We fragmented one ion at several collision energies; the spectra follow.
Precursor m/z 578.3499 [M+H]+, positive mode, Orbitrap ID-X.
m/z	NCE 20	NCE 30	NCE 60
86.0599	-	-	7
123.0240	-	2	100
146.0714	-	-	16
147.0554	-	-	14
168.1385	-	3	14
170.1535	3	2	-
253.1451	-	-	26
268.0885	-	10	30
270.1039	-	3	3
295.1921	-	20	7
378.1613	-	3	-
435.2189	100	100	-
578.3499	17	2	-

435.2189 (C25H28FN4O2+) dominates at low energy and 123.0240 (C7H4FO+) at high energy.
Proposed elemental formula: C33H44FN5O3. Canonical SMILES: CC(C)NC(=O)C1CCC(n2c(NC(=O)c3ccc(F)cc3)nc3ccc(CN4CCC(C(C)(C)O)CC4)cc32)CC1. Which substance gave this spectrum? Belizatinib.
